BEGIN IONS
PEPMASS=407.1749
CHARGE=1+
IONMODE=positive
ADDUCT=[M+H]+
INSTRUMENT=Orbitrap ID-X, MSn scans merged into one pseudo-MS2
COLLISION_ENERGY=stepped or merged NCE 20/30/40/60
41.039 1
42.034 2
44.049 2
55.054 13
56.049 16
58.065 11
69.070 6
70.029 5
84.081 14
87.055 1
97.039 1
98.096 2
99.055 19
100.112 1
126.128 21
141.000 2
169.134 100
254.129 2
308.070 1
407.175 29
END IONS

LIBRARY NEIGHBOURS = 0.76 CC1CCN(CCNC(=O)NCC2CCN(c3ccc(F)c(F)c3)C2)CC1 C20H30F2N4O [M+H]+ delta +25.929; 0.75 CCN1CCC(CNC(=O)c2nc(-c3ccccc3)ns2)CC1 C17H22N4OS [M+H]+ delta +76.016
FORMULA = C19H26N4O4S
PRECURSOR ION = C19H27N4O4S+
RDBE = 9
SMILES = CC1CCN(CCNC(=O)c2nc(CCS(=O)(=O)c3ccccc3)no2)CC1
NAME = 3-[2-(BENZENESULFONYL)ETHYL]-N-[2-(4-METHYLPIPERIDIN-1-YL)ETHYL]-1,2,4-OXADIAZOLE-5-CARBOXAMIDE
